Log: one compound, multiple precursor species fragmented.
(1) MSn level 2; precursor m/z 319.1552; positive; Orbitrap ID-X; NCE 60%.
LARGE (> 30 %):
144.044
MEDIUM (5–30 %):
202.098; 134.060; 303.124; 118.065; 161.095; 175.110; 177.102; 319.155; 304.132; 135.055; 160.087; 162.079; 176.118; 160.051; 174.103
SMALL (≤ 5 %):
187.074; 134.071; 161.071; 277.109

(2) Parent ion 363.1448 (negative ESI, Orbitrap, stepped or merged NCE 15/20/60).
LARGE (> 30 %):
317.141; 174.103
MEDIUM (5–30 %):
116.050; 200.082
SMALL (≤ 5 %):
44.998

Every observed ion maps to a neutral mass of 318.1479 from 319.1552 as [M+H]+; 318.1466 from 363.1448 as [M+HCOO]-.
Provide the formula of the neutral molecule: C19H18N4O
Which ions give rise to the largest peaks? from the [M+HCOO]- precursor, 200.082 C11H10N3O-; 174.103 C10H12N3-; 116.050 C8H6N-
2D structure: c12cc(NC(=O)c3cccc4[nH]ccc34)ccc1nc(C(C)C)[nH]2
Name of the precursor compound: EiM08-38465
